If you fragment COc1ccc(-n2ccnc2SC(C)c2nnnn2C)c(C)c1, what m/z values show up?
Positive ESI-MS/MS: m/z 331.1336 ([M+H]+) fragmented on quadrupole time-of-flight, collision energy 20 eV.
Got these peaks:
Intense: [221.075; 247.091]
Moderate: [83.061; 303.128; 331.134]
Faint: [219.059; 249.088; 262.101; 288.117]
Ion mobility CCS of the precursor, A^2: 177.8
